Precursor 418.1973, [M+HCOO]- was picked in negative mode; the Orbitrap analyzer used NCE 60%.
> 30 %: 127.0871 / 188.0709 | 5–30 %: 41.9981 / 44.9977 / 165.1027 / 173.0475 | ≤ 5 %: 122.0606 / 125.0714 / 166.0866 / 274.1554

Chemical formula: C20H27N3O4
Structure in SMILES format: C1C(NC(=O)C2CCCCN2C(=O)CC)CC(=O)N1c1cccc(OC)c1
